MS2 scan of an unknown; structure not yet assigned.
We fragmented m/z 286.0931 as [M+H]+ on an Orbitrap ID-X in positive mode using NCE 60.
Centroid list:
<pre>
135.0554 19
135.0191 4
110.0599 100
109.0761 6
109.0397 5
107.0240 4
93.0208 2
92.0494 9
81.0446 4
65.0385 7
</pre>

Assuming [M+H]+, what neutral mass results? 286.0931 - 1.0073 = 285.0858 Da.
Within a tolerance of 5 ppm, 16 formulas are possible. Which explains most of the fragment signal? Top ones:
C13H11N5O3 -1.3 ppm, 100%
C8H12ClN9O +1.7 ppm, 100%
C8H11F4N5O2 +3.3 ppm, 83%
Equal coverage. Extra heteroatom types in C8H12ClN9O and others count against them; C13H11N5O3 stands (-1.3 ppm, RDBE 11).
How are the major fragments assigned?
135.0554 C7H7N2O+, loss of C6H5N3O2
135.0191 C6H3N2O2+, loss of C7H9N3O
109.0761 C6H9N2+, loss of C7H3N3O3
109.0397 C5H5N2O+, loss of C8H7N3O2
107.0240 C5H3N2O+, loss of C8H9N3O2
92.0494 C6H6N+, loss of C7H6N4O3
Give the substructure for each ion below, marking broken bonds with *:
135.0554 *C(=O)NCc1ccccn1
135.0191 *c1nnc(-c2ccco2)o1
109.0761 *NCc1ccccn1
92.0494 *Cc1ccccn1
Spectrum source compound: O=C(NCc1ccccn1)Nc1nnc(-c2ccco2)o1, C13H11N5O3.
